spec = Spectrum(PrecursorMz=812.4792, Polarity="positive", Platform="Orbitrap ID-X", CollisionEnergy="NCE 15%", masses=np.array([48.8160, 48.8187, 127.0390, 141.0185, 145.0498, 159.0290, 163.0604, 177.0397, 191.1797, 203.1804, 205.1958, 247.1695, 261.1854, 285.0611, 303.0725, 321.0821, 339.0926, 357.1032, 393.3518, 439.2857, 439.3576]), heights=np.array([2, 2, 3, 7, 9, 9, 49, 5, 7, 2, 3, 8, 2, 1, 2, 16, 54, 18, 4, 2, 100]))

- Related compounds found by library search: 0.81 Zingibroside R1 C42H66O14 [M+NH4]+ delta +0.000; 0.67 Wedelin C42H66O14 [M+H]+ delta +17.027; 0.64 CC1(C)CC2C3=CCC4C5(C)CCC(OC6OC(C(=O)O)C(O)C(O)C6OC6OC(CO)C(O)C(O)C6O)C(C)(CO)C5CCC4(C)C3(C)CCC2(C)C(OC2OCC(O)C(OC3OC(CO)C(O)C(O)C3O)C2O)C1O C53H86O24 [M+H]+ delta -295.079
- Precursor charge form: [M+NH4]+
- Neutral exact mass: 794.4453
- Predicted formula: C42H66O14
- Determine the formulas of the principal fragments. 439.3576 C30H47O2+; 357.1032 C12H21O12+; 339.0926 C12H19O11+; 321.0821 C12H17O10+; 163.0604 C6H11O5+
- What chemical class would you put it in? Prenol lipids / Terpene glycosides
- Predicted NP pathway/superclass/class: Terpenoids; Triterpenoids
- Functional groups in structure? carboxylic acid, alcohol, glycoside
- What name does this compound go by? Calenduloside G
- Structural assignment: CC12CCC3(C(=O)O)CCC(C)(C)CC3C1=CCC1C3(C)CCC(OC4OC(C(=O)O)C(O)C(OC5OC(CO)C(O)C(O)C5O)C4O)C(C)(C)C3CCC12C
